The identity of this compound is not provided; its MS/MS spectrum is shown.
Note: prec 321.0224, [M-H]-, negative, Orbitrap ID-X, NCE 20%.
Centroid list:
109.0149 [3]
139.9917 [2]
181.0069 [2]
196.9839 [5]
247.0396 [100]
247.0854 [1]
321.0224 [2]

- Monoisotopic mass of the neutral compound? 322.0307
- Which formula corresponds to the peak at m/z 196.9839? C7H5N2OS2-
- Lost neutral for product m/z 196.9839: C4H4N4O
- Composition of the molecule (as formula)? C11H10N6O2S2
- Number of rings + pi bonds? 10
- Predicted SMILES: C(=O)(CSc1nc2ccsc2c(=O)n1C)Nc1ncn[nH]1
